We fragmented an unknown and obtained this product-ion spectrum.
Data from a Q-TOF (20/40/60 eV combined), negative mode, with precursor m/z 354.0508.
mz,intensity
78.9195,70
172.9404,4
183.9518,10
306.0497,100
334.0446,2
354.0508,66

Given [M-H]-, one obtains M = 354.0508 + 1.0073 = 355.0581 Da.
The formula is C16H19BrFNO2 (-0.7 ppm, RDBE 7).
Annotated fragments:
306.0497 C15H17BrNO-, loss of CHFO
172.9404 C6H3BrF-, loss of C10H15NO2
78.9195 Br-, loss of C16H18FNO2; bromide
With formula C16H19BrFNO2, the structure that explains the spectrum is O=C(O)C1CC2CCCCC2N1Cc1ccc(Br)cc1F.
